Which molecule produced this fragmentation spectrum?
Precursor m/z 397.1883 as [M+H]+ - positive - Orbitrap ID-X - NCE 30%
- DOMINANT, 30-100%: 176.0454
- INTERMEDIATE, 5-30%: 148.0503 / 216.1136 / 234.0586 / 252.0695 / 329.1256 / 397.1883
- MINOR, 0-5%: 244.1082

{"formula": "C21H24N4O4", "smiles": "C(C(=O)Nc1cc(OC)ccc1OC)n1c(=O)n(C2CCCC2)c2ncccc21", "name": "2-{3-CYCLOPENTYL-2-OXO-1H,2H,3H-IMIDAZO[4,5-B]PYRIDIN-1-YL}-N-(2,5-DIMETHOXYPHENYL)ACETAMIDE"}
